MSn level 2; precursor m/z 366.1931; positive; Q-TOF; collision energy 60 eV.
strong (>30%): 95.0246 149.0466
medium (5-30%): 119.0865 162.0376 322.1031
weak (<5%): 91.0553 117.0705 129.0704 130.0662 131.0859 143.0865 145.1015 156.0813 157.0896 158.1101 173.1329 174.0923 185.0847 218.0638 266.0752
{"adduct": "[M+H]+", "neutral_mass": "365.1852", "formula": "C20H23N5O2", "groups": "amide, benzene ring, piperidine, pyrazole", "smiles": "Cc1cccc(C2CCCCN2C(=O)Cn2ncn3nccc3c2=O)c1C", "name": "5-{2-[2-(2,3-dimethylphenyl)piperidin-1-yl]-2-oxoethyl}-4H,5H-pyrazolo[1,5-d][1,2,4]triazin-4-one"}
